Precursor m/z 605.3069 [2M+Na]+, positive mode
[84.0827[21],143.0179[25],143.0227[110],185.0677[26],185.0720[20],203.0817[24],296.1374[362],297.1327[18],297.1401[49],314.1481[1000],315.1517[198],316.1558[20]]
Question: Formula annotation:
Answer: C15H21N3O3
Question: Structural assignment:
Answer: N1(C(=O)CCC)CCCCC1C(=O)Nc1cnccc1O
Question: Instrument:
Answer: Bruker timsTOF Pro 2
Question: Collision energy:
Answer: 60 eV
Question: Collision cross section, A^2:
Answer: 245.5
